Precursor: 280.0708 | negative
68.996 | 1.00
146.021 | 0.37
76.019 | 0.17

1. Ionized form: [M-H]-
2. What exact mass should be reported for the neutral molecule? 281.0776
3. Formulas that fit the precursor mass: C8H16FN5OS2 (+0.2 ppm), C13H10F3N3O (+1.7 ppm), C12H21Cl2NS (+3.2 ppm), C6H7F4N9 (+7.2 ppm), C10H19NO4S2 (+9.0 ppm); 32 CHNOPSFCl formulas within 10 ppm
4. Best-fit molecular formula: C13H10F3N3O
5. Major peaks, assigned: 146.021 C6H3F3N-; 76.019 C5H2N-; 68.996 CF3-
6. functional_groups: amide, pyridine, trifluoromethyl
7. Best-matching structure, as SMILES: O=C(NCc1ccccn1)c1ccc(C(F)(F)F)nc1
8. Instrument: Bruker timsTOF Pro 2
9. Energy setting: 60 eV
10. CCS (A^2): 159.7
